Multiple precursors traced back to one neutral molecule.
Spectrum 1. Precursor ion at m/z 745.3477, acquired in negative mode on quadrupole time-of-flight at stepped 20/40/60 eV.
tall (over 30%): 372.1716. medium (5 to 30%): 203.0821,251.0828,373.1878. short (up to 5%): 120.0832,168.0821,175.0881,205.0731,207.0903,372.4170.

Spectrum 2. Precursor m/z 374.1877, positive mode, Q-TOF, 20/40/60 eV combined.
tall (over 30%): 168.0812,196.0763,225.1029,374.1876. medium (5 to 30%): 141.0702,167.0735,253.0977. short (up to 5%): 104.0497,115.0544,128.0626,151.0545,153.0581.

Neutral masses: 373.1775 from 745.3477 as [2M-H]-, 373.1804 from 374.1877 as [M+H]+.
Formula	C23H23N3O2
Fragments	from the [2M-H]- precursor, 372.1716 C23H22N3O2-; 251.0828 C15H11N2O2-; 203.0821 C11H11N2O2-; 175.0881 C10H11N2O-; 120.0832 C8H10N-
Smiles	CCc1ccccc1NC(=O)CNC(=O)c1ccc(-c2ccccc2)nc1C
Name	N-(2-ethylphenyl)-2-[(2-methyl-6-phenylpyridin-3-yl)formamido]acetamide
